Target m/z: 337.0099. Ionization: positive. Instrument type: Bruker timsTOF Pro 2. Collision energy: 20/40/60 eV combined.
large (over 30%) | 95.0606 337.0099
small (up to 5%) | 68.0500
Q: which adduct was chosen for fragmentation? [M+H]+
Based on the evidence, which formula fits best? C13H10BrFN4O
Best-matching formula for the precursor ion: C13H11BrFN4O+
Annotate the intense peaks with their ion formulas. 95.0606 C5H7N2+
Assign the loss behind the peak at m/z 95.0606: C8H4BrFN2O
Enter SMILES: O=c1c2cc(Br)cc(F)c2ncn1Cc1cnn(C)c1
Compound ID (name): 6-bromo-8-fluoro-3-[(1-methyl-1H-pyrazol-4-yl)methyl]-3,4-dihydroquinazolin-4-one
